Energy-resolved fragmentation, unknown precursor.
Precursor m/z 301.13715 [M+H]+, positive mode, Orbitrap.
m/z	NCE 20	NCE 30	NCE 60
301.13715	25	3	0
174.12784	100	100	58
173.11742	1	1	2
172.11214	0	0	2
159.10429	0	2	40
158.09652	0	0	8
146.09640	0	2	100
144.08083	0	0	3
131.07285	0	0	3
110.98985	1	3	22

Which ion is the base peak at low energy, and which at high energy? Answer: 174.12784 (C12H16N+) and 146.09640 (C10H12N+), respectively.
Fragmentation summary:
174.12784 C12H16N+, 159.10429 C11H13N+, 146.09640 C10H12N+, 110.98985 C5H3OS+
Composition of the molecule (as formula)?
C17H20N2OS
Propose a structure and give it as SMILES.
CN1CCCc2cc(CCNC(=O)c3cccs3)ccc21
